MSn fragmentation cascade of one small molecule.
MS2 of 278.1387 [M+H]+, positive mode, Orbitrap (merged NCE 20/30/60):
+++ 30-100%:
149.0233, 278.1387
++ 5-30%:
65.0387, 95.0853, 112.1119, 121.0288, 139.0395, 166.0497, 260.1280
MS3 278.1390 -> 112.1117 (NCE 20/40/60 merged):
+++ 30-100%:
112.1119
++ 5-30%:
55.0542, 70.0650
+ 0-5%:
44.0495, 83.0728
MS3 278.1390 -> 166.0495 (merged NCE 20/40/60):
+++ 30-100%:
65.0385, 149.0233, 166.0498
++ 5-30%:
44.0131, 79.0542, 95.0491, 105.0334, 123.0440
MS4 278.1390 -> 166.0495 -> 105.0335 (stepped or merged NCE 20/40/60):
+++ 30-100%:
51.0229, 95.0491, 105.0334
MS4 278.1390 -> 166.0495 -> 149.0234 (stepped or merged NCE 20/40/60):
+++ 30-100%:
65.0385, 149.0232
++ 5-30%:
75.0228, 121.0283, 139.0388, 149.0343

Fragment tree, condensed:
C15H20NO4+ -(C8H6O4)-> C7H14N+
C15H20NO4+ -(C7H12O)-> C8H8NO3+ -(CH3NO2)-> C7H5O+
C15H20NO4+ -(C7H12O)-> C8H8NO3+ -(H3N)-> C8H5O3+
Formula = C15H19NO4
Smiles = O=C(O)c1ccc(C(=O)N2CCCC2CCCO)cc1
